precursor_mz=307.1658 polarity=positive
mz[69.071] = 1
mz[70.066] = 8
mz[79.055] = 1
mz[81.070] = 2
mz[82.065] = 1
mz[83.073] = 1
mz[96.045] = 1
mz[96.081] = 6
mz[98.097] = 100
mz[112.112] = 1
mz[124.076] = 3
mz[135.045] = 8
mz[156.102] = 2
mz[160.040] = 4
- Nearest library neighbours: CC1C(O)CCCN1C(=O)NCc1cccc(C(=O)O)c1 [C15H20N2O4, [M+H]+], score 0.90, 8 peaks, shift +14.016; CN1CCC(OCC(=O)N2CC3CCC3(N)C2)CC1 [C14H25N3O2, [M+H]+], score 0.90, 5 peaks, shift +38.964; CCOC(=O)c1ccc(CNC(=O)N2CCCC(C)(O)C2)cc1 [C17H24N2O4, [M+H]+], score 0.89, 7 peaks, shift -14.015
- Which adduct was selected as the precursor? [M+H]+
- Candidate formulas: C16H28ClFS (+0.3 ppm), C16H22N2O4 (+1.8 ppm), C14H27O5P (-3.6 ppm), C11H23ClN6O2 (+4.6 ppm), C11H20F2N6O2 (-10.0 ppm); 25 CHNOPSFCl formulas within 10 ppm
- Assigned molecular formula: C16H22N2O4
- Enter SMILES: COC1(C)CCCN(C(=O)NCc2cccc(C(=O)O)c2)C1
- Instrument: Bruker timsTOF Pro 2
- Collision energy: 40 eV
- Collision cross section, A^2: 168.0
